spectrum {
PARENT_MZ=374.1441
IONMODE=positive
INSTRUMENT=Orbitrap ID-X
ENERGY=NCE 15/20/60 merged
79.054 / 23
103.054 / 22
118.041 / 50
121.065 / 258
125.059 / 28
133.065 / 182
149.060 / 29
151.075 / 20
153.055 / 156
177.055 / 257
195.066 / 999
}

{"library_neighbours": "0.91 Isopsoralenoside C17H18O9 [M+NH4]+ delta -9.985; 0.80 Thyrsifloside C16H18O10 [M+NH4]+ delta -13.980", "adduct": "[M+NH4]+", "candidate_formulas": "C16H20O9 (-1.3 ppm), C15H15F3N4O3 (+1.8 ppm), C13H20N6O2S2 (+3.8 ppm); 51 CHNOPSFCl formulas within 5 ppm", "formula": "C16H20O9", "rdbe": "7", "class": "Organooxygen compounds / Carbohydrates and carbohydrate conjugates", "groups": "carboxylic acid, alcohol, methoxy, glycoside, benzene ring", "smiles": "COc1ccc(C=CC(=O)O)c(OC2OC(CO)C(O)C(O)C2O)c1", "main_family": "Asteraceae"}
